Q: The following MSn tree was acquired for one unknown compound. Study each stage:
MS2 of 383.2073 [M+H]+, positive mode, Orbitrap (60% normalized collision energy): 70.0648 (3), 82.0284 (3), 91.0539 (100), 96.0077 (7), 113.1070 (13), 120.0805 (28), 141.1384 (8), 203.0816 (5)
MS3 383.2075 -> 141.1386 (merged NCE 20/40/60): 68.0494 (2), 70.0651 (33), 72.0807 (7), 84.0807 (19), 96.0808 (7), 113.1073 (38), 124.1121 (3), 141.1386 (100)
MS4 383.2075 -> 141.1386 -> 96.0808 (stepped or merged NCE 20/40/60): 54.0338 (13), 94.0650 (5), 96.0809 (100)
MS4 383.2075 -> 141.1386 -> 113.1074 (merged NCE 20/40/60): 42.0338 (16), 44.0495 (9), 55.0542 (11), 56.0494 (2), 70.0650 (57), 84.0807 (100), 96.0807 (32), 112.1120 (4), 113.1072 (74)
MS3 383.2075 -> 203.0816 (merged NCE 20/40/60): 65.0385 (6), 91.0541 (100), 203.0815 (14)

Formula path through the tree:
C21H27N4O3+ -(C13H10N2O3)-> C8H17N2+ -(C2H7N)-> C6H10N+
C21H27N4O3+ -(C13H10N2O3)-> C8H17N2+ -(C2H4)-> C6H13N2+
C21H27N4O3+ -(C10H16N2O)-> C11H11N2O2+
Formula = C21H26N4O3
Smiles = C1CCCN1C1CCN(C(=O)Cn2c(=O)ccn(Cc3ccccc3)c2=O)C1
